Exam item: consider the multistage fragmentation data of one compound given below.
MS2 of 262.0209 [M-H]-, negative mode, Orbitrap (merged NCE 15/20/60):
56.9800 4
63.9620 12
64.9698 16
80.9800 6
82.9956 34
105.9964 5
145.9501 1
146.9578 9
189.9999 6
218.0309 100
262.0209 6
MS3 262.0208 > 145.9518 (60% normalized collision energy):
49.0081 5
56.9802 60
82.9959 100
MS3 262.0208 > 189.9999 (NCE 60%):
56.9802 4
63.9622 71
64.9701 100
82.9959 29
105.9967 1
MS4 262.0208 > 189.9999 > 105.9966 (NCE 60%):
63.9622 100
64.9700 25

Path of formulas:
C9H12NO4S2- -(C3H4O2)-> C6H8NO2S2- -(C4H4S)-> C2H4NO2S-
FORMULA	C9H13NO4S2
SMILES	CCN(CC)S(=O)(=O)c1csc(C(=O)O)c1
